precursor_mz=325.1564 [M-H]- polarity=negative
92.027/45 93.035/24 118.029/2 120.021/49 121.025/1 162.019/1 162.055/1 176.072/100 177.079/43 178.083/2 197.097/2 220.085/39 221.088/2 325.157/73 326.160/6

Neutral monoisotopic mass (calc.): 326.1630. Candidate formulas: C11H24ClFN6O2 (+1.1 ppm), C19H22N2O3 (+1.9 ppm), C15H26F3O2P (+4.4 ppm), C14H23ClN6O (+4.6 ppm), C12H27N2O6P (+9.2 ppm); 39 CHNOPSFCl formulas within 10 ppm. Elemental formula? C19H22N2O3. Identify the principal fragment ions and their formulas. 176.072 C10H10NO2-; 120.021 C7H4O2-; 92.027 C6H4O-. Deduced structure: CC(Oc1ccc(C(=O)NC(C)(C)C(N)=O)cc1)c1ccccc1. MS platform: Bruker timsTOF Pro 2. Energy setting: 20/40/60 eV combined. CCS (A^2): 192.1.
